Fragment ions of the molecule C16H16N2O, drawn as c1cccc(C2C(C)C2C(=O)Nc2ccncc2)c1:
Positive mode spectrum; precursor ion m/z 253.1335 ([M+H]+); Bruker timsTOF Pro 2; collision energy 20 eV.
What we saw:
253.1345 25
159.0811 20
144.0574 3
141.0702 4
131.0865 6
96.0450 3
95.0612 100
Collision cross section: 171.3
